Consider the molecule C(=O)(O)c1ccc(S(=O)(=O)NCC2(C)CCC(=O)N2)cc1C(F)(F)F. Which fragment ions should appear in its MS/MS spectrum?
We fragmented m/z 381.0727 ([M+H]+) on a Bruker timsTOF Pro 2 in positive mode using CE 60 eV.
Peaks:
strong (>30%): 98.060 188.032 189.016
medium (5-30%): 103.044 113.020 131.063 141.015 141.019 161.021 167.014 172.013 173.008 173.045 174.055 212.071 225.051 240.065
Collision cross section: 202.2
